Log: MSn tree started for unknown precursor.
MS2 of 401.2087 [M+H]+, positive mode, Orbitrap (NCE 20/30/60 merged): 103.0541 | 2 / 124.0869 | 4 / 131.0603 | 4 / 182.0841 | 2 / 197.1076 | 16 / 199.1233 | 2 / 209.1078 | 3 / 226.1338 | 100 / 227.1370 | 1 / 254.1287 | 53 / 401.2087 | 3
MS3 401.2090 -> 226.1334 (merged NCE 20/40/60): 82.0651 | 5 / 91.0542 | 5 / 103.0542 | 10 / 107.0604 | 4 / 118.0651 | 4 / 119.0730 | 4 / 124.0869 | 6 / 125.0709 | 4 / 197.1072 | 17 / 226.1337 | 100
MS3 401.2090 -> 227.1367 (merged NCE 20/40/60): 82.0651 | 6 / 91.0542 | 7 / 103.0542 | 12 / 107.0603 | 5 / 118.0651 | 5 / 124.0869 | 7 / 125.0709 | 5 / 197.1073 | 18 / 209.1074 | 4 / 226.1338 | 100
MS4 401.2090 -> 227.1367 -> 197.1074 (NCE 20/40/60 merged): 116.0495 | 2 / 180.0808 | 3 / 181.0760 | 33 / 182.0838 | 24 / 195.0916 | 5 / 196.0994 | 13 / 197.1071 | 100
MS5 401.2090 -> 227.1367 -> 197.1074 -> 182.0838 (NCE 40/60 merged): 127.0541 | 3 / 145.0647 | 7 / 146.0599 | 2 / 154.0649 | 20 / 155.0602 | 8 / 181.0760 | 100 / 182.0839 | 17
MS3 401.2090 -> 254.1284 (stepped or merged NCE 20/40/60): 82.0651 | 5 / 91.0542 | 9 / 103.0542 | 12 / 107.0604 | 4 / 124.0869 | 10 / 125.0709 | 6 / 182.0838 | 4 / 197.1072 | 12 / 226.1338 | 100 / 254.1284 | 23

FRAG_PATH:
C23H25N6O+ -(C9H9N3O)-> C14H16N3+
C23H25N6O+ -(C8H9N3)-> C15H16N3O+
Question: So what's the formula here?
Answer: C23H24N6O
Question: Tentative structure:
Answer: Cc1cc(C)nc(NC(Cc2ccccc2)C(=O)NCc2nc3ccccc3[nH]2)n1
